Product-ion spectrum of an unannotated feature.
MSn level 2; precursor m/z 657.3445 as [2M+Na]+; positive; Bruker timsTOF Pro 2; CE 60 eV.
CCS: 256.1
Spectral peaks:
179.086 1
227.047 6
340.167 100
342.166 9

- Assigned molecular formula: C14H27N3O3S
- Suggested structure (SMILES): CS(=O)(=O)N1CCCC(NC(=O)NC2CCCCCC2)C1
